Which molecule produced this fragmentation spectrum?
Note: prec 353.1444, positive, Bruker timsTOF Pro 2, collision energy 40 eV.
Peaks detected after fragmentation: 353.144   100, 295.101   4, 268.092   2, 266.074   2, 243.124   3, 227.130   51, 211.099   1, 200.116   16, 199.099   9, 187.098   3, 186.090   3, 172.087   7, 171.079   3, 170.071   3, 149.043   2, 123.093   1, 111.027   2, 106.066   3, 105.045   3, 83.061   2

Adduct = [M+H]+
Formula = C19H20N4OS
Name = 2-methyl-4-[6-methyl-2-(pyridin-4-yl)pyrimidin-4-yl]-6-(thiophen-3-yl)morpholine
Smiles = s1ccc(C2CN(c3cc(C)nc(-c4ccncc4)n3)CC(C)O2)c1
